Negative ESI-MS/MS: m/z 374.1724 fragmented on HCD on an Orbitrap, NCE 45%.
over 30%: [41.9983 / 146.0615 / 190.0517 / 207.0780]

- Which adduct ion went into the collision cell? [M-H]-
- Theoretical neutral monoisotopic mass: 375.1794
- Candidate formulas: C19H25N3O5 (+0.7 ppm), C12H22F5N7O (-2.5 ppm), C14H26ClF4N5 (-4.3 ppm); 34 CHNOPSFCl formulas within 5 ppm
- Which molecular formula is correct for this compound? C19H25N3O5
- Neutral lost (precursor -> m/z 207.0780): C9H13NO2
- Enter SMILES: c1cc(OC)cc(C(=O)NCC(=O)NC2CCC(=O)NC2C2CCCO2)c1
